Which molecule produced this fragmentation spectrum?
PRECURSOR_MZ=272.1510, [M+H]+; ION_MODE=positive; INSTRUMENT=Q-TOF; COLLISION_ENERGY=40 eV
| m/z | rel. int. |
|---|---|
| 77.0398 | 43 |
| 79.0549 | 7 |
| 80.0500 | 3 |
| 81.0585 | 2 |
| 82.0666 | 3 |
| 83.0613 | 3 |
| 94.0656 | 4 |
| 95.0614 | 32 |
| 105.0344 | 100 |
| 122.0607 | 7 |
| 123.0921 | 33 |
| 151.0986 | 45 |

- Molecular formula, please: C14H17N5O
- Structure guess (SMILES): Cn1nnc(C2(NC(=O)c3ccccc3)CCCC2)n1
- Compound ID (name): N-[1-(2-methyl-2H-1,2,3,4-tetrazol-5-yl)cyclopentyl]benzamide
